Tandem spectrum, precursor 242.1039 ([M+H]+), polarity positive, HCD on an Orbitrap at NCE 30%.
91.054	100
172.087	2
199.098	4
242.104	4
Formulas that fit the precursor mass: C12H11N5O (+1.1 ppm), C9H20FNOS2 (-1.7 ppm), C8H16FNO6 (+1.9 ppm), C12H19NS2 (+3.0 ppm); 5 CHNOPSFCl formulas within 5 ppm
Deduce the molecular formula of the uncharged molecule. C12H11N5O
What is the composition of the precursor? C12H12N5O+
How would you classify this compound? Purines and purine derivatives
Compound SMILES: Nc1nc(OCc2ccccc2)c2[nH]cnc2n1
Proposed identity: o6-benzylguanine
